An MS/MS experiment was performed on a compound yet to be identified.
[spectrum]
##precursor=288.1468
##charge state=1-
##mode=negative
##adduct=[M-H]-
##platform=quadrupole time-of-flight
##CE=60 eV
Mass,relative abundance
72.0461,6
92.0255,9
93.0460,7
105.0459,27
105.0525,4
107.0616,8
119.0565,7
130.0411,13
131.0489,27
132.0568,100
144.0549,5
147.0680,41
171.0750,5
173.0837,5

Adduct [M-H]- -> M = 288.1468 + 1.0073 = 289.1541 Da
Candidates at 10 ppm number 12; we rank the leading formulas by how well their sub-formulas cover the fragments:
C14H19N5O2 +0.7 ppm, 100%
C11H20FN5O3 -3.3 ppm, 88%
C12H24N3O3P -5.0 ppm, 85%
C12H18F3N5 +9.2 ppm, 85%
Record: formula C14H19N5O2; mass accuracy +0.7 ppm; RDBE 8; chosen by fragment support.
Annotated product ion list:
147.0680 C7H7N4-, loss of C7H11NO2
132.0568 C7H6N3-, loss of C7H12N2O2
130.0411 C7H4N3-, loss of C7H14N2O2
107.0616 C6H7N2-, loss of C8H11N3O2
105.0459 C6H5N2-, loss of C8H13N3O2
93.0460 C5H5N2-, loss of C9H13N3O2
72.0461 C3H6NO-, loss of C11H12N4O
Output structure COCC(=O)N1CCC(Nc2ccc3nc(C)cn3n2)C1, formula C14H19N5O2.
